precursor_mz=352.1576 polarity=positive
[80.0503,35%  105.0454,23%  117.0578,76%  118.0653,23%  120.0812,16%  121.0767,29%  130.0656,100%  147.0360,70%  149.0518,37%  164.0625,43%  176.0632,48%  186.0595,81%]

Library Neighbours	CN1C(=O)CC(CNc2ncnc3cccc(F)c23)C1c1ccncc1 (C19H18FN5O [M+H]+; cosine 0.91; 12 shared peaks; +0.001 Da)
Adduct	[M+H]+
Candidate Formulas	C8H21ClF3N9O (-1.8 ppm), C19H18FN5O (+2.2 ppm), C11H22FN7O3S (+4.1 ppm), C10H22ClN9O3 (-8.8 ppm), C18H26ClN3S (-9.3 ppm); 55 CHNOPSFCl formulas within 10 ppm
Formula	C19H18FN5O
Smiles	CN1C(=O)CC(CNc2ncnc3ccc(F)cc23)C1c1ccncc1
Instrument	Bruker timsTOF Pro 2
Collision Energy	60 eV
Ccs	182.4
